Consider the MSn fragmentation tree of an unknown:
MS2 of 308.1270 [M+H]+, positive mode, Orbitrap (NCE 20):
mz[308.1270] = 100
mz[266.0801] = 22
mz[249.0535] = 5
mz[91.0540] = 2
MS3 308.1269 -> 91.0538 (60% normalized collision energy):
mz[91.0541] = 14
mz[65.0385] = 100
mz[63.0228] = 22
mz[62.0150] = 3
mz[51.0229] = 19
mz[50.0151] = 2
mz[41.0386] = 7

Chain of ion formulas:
C14H18F4NO2+ -(C7H11F4NO2)-> C7H7+
Assigned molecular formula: C14H17F4NO2
What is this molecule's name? N-isopropyl-4-[(2,2,3,3-tetrafluoropropoxy)methyl]benzamide
Structure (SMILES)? C(C)(C)NC(=O)c1ccc(COCC(F)(F)C(F)F)cc1
